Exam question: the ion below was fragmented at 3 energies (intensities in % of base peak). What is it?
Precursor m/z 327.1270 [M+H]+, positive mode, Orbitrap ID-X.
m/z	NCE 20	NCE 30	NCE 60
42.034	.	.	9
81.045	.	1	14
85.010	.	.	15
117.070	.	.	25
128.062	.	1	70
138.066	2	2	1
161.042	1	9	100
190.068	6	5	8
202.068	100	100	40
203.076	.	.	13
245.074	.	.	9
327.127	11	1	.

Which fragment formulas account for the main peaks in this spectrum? 203.076 C12H13NS+; 202.068 C12H12NS+; 81.045 C4H5N2+
Formula: C17H18N4OS
Annotation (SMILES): Cc1ccccc1-c1nc(C)c(CNC(=O)Cn2cccn2)s1
